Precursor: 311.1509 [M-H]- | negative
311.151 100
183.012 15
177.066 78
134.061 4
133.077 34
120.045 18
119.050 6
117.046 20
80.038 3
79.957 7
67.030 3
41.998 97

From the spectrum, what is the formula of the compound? C17H20N4O2
What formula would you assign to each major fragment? 177.066 C9H9N2O2-, 133.077 C8H9N2-, 41.998 CNO-
Substructures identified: amide, benzene ring, piperidine, pyrazole
Tentative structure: CNC(=O)c1cccc(C(=O)N2CCCCC2c2ccn[nH]2)c1
MS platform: Orbitrap ID-X, MSn scans merged into one pseudo-MS2
Which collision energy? merged NCE 20/30/40/45/60
